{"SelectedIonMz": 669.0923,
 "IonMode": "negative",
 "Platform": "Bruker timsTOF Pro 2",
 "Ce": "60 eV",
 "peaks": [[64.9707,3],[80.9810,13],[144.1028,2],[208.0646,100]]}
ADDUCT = [2M-H]-
FORMULA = C12H17NO6S2
RDBE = 5
SMILES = COCCC1COCCN1S(=O)(=O)c1cc(C(=O)O)cs1
